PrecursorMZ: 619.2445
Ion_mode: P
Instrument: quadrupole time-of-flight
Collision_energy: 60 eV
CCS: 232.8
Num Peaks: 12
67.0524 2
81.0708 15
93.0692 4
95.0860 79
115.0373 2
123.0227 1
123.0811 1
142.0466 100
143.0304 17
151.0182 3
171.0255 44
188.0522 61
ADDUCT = [2M+H]+
NEUTRAL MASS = 309.1176
FORMULA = C16H17F2NO3
FRAGMENTS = 188.0522 C8H8F2NO2+; 171.0255 C8H5F2O2+; 143.0304 C7H5F2O+; 142.0466 C7H6F2N+; 95.0860 C7H11+; 93.0692 C7H9+; 81.0708 C6H9+
RDBE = 8
GROUPS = carboxylic acid, amide, benzene ring, aryl fluoride
SMILES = O=C(CC1=CCCCC1)NC(C(=O)O)c1cc(F)ccc1F
